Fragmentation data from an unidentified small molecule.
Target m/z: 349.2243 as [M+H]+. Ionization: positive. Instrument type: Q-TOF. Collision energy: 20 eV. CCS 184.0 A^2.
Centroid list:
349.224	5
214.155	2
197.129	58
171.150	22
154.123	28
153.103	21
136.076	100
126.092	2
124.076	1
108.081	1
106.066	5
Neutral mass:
348.2161
Assign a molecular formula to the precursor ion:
C18H29N4O3+
Propose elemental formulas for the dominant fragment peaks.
197.129 C10H17N2O2+; 171.150 C9H19N2O+; 154.123 C9H16NO+; 153.103 C8H13N2O+; 136.076 C8H10NO+
Assignment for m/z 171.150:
C9H19N2O+
What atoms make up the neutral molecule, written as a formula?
C18H28N4O3
How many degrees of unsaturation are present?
7
Propose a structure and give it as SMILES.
CCC(CCNC(=O)NCc1ccc(C)nc1OC)N1CCCC1=O
